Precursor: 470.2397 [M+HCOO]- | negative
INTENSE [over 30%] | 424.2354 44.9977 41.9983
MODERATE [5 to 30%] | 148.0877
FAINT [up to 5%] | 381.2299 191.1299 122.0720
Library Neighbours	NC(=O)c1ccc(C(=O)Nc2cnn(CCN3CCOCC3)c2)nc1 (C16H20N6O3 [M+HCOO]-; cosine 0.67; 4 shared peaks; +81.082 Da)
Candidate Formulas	C17H36ClN5O5 (+2.4 ppm), C23H31N5O3 (-2.8 ppm), C23H36FNO3S (+3.5 ppm); 31 CHNOPSFCl formulas within 5 ppm
Formula	C23H31N5O3
Neutral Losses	CH2O2 (formic acid from the adduct) to 424.2354
Smiles	COc1ccccc1CC(C)CC(=O)N1CCN(c2nnc(C)c(C)c2C(N)=O)CC1
Instrument	Orbitrap ID-X, MSn scans merged into one pseudo-MS2
Collision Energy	merged NCE 15/20/40/60
